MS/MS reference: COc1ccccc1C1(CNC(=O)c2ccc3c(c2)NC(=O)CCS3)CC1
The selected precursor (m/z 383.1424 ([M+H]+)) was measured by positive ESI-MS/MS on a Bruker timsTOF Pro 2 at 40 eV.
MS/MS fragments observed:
**S (>30%)** 206.027
**M (5-30%)** 161.097; 178.033; 105.070; 146.073
**W (<5%)** 151.022; 91.055; 122.006
Collision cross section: 194.2
